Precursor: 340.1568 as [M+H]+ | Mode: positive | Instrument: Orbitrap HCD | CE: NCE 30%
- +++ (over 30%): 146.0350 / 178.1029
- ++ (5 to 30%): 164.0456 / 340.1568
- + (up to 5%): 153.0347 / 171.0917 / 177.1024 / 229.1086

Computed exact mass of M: 339.1495. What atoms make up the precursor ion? C18H19FN5O+. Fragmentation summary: 229.1086 C12H13N4O+, 178.1029 C11H13FN+, 146.0350 C7H4N3O+. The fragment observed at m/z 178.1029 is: C11H13FN+. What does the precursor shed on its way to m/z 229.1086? C6H6FN. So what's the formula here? C18H18FN5O. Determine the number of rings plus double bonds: 12. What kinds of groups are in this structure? amide, aniline nitrogen, benzene ring, piperidine, pyrazole, pyrimidine, aryl fluoride. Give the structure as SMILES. O=C(NC1CCCN(c2ccccc2F)C1)c1cnn2cccnc12.
